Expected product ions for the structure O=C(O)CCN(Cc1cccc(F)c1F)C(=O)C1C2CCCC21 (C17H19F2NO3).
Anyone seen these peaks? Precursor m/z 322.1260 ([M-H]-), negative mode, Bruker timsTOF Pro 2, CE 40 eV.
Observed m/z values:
93.014 [16] <C6H2F->, 100.019 [18], 113.021 [90] <C6H3F2->, 120.026 [100] <C7H3FN->, 149.029 [3] <C8H4FNO->, 162.036 [4] <C9H5FNO->
183.081 [5], 203.086 [2], 213.072 [3] <C14H10FO->, 214.080 [2] <C14H11FO->, 230.098 [4]
